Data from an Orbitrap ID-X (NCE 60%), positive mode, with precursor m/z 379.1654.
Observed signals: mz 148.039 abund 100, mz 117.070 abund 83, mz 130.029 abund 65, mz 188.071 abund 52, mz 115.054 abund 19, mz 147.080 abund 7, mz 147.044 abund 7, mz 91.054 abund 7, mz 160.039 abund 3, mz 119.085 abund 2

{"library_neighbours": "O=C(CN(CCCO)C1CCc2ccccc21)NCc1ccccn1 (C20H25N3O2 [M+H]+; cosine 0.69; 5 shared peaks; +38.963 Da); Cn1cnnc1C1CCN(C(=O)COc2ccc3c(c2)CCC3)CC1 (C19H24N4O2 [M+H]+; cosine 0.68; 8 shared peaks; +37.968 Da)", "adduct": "[M+H]+", "neutral_mass": "378.1580", "candidate_formulas": "C22H22N2O4 (+0.4 ppm), C16H27ClF4O3 (-1.0 ppm), C13H28ClFN2O7 (+3.2 ppm); 48 CHNOPSFCl formulas within 5 ppm", "formula": "C22H22N2O4", "precursor_ion": "C22H23N2O4+", "fragments": "188.071 C11H10NO2+, 148.039 C8H6NO2+, 130.029 C8H4NO+, 117.070 C9H9+, 115.054 C9H7+", "smiles": "O=C1c2ccccc2C(=O)N1C(C)(C)C(=O)NCc1cccc2c1CCOC2"}
